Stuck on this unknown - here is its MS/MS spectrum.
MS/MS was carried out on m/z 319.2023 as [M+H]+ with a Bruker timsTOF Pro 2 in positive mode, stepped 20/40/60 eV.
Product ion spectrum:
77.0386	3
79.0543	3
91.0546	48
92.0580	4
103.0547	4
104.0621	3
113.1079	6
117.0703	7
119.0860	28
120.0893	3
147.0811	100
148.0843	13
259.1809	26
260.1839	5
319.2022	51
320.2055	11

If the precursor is [M+H]+, then M = 319.2023 - 1.0073 = 318.1950 Da.
With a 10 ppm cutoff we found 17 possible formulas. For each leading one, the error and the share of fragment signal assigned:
C18H26N2O3 +2.1 ppm, 86%
C12H27N6O2P +5.4 ppm, 45%
C16H23FN6 -5.7 ppm, 49%
C11H23FN8O2 +7.0 ppm, 47%
C13H24F2N6O -9.2 ppm, 45%
Most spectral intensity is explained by C18H26N2O3; it sits at +2.1 ppm with RDBE 7.
Main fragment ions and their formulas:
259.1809 C16H23N2O+, loss of acetic acid (C2H4O2)
147.0811 C10H11O+, loss of C8H16N2O2
119.0860 C9H11+, loss of C9H16N2O3
117.0703 C9H9+, loss of C9H18N2O3
91.0546 C7H7+, loss of C11H20N2O3; benzyl/tropylium
Here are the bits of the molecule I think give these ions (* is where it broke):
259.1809 *C(C)N1CCN(C(=O)c2cccc(C(C)C)c2)CC1
147.0811 *C(=O)c1cccc(C(C)C)c1
119.0860 *c1cccc(C(C)C)c1
117.0703 *c1cccc(C(C)C)c1
Formula C18H26N2O3 - structure CC(C)c1cccc(C(=O)N2CCN(C(C)CC(=O)O)CC2)c1.
